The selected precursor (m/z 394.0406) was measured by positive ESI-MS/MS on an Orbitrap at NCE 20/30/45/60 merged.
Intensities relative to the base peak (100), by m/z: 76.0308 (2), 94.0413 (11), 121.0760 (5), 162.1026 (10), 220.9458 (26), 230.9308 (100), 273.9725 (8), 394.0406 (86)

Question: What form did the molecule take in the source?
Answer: [M+H]+
Question: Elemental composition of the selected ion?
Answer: C16H17IN3O+
Question: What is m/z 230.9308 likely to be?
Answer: C7H4IO+
Question: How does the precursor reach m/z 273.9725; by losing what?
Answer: C7H8N2
Question: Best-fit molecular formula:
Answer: C16H16IN3O
Question: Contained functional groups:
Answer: amide; benzene ring; pyridine; piperazine
Question: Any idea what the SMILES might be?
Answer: O=C(c1cccc(I)c1)N1CCN(c2ccccn2)CC1
